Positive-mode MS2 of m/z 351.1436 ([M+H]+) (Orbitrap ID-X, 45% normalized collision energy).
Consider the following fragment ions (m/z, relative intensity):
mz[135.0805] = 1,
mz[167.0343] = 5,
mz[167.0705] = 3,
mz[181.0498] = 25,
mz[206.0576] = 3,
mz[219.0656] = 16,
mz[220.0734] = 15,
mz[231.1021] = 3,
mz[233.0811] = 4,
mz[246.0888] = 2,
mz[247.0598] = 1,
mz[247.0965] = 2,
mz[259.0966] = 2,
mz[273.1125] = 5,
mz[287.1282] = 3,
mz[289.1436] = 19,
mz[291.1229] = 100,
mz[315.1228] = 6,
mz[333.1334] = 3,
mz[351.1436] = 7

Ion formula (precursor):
C18H23O7+
Interpret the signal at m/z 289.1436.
C17H21O4+
MolecularFormula:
C18H22O7
What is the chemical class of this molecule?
1-benzopyrans
Predicted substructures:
carboxylic acid; alcohol; methoxy; benzene ring
SMILES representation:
COc1cc(OC)c2c(=O)cc(CC(O)CCCCC(=O)O)oc2c1
